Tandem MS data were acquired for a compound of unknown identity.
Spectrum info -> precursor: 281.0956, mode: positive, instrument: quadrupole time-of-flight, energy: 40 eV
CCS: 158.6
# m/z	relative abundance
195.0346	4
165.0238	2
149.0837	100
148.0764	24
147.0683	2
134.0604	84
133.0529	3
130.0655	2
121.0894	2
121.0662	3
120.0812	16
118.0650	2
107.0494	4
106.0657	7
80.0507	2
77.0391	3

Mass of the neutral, [M+H]+ basis: 281.0956 - 1.0073 = 280.0883 Da
Within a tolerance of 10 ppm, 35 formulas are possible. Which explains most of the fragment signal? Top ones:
C11H10F2N6O -0.3 ppm, 99%
C13H16N2O3S +0.6 ppm, 100%
C14H9FN6 +3.8 ppm, 98%
C8H11F3N6O2 -4.4 ppm, 98%
C11H13FN6S -8.3 ppm, 98%
Tied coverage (C13H16N2O3S / C11H10F2N6O). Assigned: C13H16N2O3S | +0.6 ppm | RDBE 7
Which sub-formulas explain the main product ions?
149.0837 C9H11NO+, loss of C4H6NO2S
148.0764 C9H10NO+, loss of C4H7NO2S
134.0604 C8H8NO+, loss of C5H9NO2S
120.0812 C8H10N+, loss of C5H7NO3S
106.0657 C7H8N+, loss of C6H9NO3S
These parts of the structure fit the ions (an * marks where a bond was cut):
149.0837 *N1CCOc2cc(C)ccc21
148.0764 *N1CCOc2cc(C)ccc21
134.0604 *c1ccc2c(c1)OCCN2*
Hence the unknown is c1cc2c(cc1C)OCCN2S(=O)(=O)CCCC#N, corresponding to C13H16N2O3S.
